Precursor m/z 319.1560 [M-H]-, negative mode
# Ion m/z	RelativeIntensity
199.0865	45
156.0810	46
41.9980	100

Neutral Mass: 320.1637
Formula: C19H20N4O
Precursor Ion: C19H19N4O-
Diagnostic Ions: 41.9980 = cyanate
Smiles: O=C(NCc1cccc2ccccc12)NC1CCn2nccc2C1
Instrument: Orbitrap ID-X
Collision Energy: 30% (normalized)
